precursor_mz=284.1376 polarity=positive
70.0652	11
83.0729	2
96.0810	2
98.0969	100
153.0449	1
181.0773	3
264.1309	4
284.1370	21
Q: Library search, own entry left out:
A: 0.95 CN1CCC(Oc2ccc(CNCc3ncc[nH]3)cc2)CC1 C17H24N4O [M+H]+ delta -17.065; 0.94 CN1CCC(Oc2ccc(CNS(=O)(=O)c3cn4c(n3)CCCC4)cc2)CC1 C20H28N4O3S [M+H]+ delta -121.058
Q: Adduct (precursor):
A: [M+H]+
Q: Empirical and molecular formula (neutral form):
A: C14H16F3N3
Q: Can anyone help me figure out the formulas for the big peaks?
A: 264.1309 C14H16F2N3+; 98.0969 C6H12N+; 70.0652 C4H8N+
Q: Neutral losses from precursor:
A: FH (hydrogen fluoride) to 264.1309
Q: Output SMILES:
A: CN1CCC(Nc2cc(C#N)ccc2C(F)(F)F)CC1
Q: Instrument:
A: Bruker timsTOF Pro 2
Q: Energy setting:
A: 20/40/60 eV combined
Q: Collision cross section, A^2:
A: 162.8
